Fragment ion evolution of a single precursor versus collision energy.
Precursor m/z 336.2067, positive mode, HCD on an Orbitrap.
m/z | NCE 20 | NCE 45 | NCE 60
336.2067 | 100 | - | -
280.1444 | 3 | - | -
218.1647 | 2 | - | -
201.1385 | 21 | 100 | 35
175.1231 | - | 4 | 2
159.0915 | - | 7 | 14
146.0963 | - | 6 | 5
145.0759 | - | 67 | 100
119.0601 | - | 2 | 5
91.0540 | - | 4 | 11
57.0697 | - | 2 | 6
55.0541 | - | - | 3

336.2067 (C21H26N3O+) is most intense at low collision energy but is overtaken by 145.0759 (C9H9N2+) at high collision energy.
Question: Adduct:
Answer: [M+H]+
Question: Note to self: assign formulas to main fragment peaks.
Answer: 201.1385 C13H17N2+, 159.0915 C10H11N2+, 145.0759 C9H9N2+, 91.0540 C7H7+
Question: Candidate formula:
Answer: C21H25N3O
Question: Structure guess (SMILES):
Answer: CC(C)Cn1c(C(C)NC(=O)Cc2ccccc2)nc2ccccc21
